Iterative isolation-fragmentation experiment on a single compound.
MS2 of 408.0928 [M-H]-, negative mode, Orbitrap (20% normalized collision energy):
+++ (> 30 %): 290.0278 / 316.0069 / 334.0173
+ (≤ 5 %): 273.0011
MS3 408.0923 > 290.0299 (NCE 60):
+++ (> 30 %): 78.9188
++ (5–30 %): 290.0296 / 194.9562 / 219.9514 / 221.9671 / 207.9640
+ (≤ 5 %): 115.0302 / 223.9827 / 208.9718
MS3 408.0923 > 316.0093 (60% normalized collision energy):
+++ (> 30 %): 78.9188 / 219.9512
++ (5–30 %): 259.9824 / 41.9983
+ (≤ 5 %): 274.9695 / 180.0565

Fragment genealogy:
C18H23BrN3O3- -(C5H10O3)-> C13H13BrN3-
C18H23BrN3O3- -(C4H12O2)-> C14H11BrN3O-
1. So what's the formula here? C18H24BrN3O3
2. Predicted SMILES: CC(C)(C)OC(=O)N1C2CCC(C2)C1C(=O)Nc1ccc(Br)cc1N
